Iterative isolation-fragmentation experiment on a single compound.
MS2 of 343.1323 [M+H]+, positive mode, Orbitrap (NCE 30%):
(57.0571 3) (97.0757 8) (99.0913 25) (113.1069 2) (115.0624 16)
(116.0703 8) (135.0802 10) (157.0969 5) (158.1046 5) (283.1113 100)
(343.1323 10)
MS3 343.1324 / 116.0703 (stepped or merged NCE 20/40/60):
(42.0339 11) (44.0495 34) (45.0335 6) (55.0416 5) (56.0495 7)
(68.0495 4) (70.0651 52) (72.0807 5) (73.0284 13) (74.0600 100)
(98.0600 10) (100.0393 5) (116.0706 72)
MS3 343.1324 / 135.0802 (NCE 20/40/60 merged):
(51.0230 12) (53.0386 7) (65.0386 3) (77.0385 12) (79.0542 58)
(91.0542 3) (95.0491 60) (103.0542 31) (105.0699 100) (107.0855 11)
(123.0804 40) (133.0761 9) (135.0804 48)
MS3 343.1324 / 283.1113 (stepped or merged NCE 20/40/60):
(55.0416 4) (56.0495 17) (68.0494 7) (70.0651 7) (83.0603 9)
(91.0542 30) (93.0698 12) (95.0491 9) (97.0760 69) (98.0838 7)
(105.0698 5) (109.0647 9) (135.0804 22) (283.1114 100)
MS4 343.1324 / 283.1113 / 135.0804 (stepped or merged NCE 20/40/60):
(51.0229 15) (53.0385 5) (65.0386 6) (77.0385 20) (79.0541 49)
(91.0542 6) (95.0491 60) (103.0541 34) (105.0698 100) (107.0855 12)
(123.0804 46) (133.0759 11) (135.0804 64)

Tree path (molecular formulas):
C15H23N2O5S+, minus C10H13NO3S gives C5H10NO2+
C15H23N2O5S+, minus C2H4O2 gives C13H19N2O3S+
1. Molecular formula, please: C15H22N2O5S
2. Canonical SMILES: COc1ccc(C)cc1S(=O)(=O)N1CCN(CCC(=O)O)CC1
